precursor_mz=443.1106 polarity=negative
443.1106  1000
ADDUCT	[M-H]-
NEUTRAL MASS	444.1177
CANDIDATE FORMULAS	C22H24N2O4S2 (+0.3 ppm), C11H20F3N10O2PS (-0.5 ppm), C22H21F5O2S (-0.8 ppm), C17H22ClF5N4S (+1.1 ppm), C18H24ClF3O7 (+3.6 ppm); 156 CHNOPSFCl formulas within 5 ppm
FORMULA	C22H24N2O4S2
INSTRUMENT	Orbitrap ID-X
COLLISION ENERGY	20% (normalized)
